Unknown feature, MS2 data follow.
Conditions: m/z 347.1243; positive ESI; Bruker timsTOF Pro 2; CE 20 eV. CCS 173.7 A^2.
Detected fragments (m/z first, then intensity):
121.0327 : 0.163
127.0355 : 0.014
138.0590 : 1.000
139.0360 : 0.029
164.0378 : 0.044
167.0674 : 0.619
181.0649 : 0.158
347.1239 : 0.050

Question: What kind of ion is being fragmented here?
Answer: [M+H]+
Question: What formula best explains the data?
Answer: C15H20F2N2O3S
Question: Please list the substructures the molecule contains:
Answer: sulfone, urea, benzene ring, aryl fluoride
Question: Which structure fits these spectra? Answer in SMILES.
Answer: CS(=O)(=O)CCCNC(=O)NC1(c2ccc(F)cc2F)CCC1
